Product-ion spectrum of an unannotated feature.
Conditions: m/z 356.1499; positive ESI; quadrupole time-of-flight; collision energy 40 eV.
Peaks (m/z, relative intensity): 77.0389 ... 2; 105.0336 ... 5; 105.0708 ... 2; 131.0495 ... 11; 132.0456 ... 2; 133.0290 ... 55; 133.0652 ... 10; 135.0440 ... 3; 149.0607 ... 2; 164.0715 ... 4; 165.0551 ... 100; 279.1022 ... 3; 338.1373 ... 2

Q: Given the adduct [M+H]+, what is the neutral mass? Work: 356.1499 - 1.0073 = 355.1426 Da.
There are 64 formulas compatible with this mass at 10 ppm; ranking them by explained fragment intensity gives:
C20H21NO5 +1.8 ppm, 100%
C18H23F2NO2S +2.4 ppm, 100%
C15H22ClN5O3 +4.2 ppm, 100%
C14H22N5O4P +4.7 ppm, 100%
C13H18FN7O4 +6.2 ppm, 100%
Tied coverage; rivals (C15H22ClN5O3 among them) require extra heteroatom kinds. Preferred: C20H21NO5, +1.8 ppm, RDBE 11.
Subformula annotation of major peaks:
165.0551 C9H9O3+, loss of C11H13NO2
164.0715 C9H10NO2+, loss of C11H12O3
135.0440 C8H7O2+, loss of C12H15NO3; methylenedioxybenzyl or methoxybenzoyl
133.0652 C9H9O+, loss of C11H13NO4
133.0290 C8H5O2+, loss of C12H17NO3
131.0495 C9H7O+, loss of C11H15NO4
105.0336 C7H5O+, loss of C13H17NO4; benzoyl
Annotated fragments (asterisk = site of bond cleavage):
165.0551 *Cc1ccc(OC)c(C(=O)O)c1
133.0652 *C1CCOc2ccccc21
131.0495 *C1CCOc2ccccc21
Spectrum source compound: COc1ccc(CNC(=O)CC2CCOc3ccccc32)cc1C(=O)O, C20H21NO5.
